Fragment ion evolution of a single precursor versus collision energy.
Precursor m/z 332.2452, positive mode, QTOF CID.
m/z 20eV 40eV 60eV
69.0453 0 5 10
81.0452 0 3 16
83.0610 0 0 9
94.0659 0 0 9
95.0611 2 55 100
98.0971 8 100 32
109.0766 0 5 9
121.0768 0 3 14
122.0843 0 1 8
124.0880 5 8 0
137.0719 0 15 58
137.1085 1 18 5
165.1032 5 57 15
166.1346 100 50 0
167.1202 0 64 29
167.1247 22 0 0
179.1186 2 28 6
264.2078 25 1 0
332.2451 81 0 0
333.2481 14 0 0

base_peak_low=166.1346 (C9H16N3+); base_peak_high=95.0611 (C5H7N2+)
Q: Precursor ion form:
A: [M+H]+
Q: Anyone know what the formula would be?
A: C18H29N5O
Q: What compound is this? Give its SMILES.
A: CC(C)C(Cn1cccn1)NCC1CCCOC1c1ccnn1C
Q: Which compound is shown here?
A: [3-methyl-1-(1H-pyrazol-1-yl)butan-2-yl]({[(2R,3S)-2-(1-methyl-1H-pyrazol-5-yl)oxan-3-yl]methyl})amine
